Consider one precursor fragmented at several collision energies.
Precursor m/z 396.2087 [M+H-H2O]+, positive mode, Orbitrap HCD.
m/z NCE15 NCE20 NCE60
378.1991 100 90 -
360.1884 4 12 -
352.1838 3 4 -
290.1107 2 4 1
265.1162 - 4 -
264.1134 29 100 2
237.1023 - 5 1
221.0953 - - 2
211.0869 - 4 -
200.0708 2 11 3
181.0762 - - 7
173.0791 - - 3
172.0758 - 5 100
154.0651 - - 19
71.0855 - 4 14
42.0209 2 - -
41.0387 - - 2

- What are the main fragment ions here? 378.1991 C21H25BN3O3+; 360.1884 C21H23BN3O2+; 264.1134 C16H14N3O+; 154.0651 C11H8N+; 71.0855 C5H11+
- What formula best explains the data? C21H28BN3O5
- Deduced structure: CC(C)CC(NC(=O)C(NC(=O)c1cccc(-c2ccccc2)n1)C(C)O)B(O)O
- Chemical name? Delanzomib
